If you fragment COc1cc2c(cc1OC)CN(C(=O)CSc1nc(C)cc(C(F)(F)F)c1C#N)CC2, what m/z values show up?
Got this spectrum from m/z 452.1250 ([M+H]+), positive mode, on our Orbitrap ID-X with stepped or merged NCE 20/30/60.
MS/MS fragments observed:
146.0728 22
147.0680 28
162.0915 36
165.0912 124
177.0912 37
187.0480 184
194.1175 999
219.0200 57
231.0199 874
259.0145 496
